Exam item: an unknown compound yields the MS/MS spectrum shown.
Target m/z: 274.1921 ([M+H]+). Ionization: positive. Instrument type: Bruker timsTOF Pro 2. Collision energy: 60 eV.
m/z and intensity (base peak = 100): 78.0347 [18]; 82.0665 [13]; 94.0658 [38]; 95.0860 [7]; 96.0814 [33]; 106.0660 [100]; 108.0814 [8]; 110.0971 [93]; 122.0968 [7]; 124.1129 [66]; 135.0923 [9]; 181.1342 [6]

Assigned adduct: [M+H]+. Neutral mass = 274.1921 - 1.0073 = 273.1848 Da.
Candidates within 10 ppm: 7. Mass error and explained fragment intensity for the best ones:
C13H24FN3O2 -1.6 ppm, 68%
C16H23N3O +2.6 ppm, 100%
C9H20FN9 +8.2 ppm, 100%
C13H27N3OS -9.7 ppm, 68%
Fragment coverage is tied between C16H23N3O and C9H20FN9; the assignment is C16H23N3O (+2.6 ppm, RDBE 7).
Product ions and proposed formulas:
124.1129 C8H14N+, loss of C8H10N2O
110.0971 C7H12N+, loss of C9H12N2O
106.0660 C7H8N+, loss of C9H16N2O
96.0814 C6H10N+, loss of C10H14N2O
94.0658 C6H8N+, loss of C10H16N2O
What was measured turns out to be O=C(NCCc1ccccn1)C12CCCN(CCC1)C2, i.e. C16H23N3O.
